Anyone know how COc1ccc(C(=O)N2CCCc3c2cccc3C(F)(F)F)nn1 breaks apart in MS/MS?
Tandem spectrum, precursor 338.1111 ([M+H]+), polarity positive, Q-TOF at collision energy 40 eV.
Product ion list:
strong (>30%): 109.0400 [C5H5N2O+] 137.0349 [C6H5N2O2+]
medium (5-30%): 81.0454 82.0293 83.0245
weak (<5%): 81.0341 94.0132 127.0510 155.0456 200.0689 [C10H9F3N+]
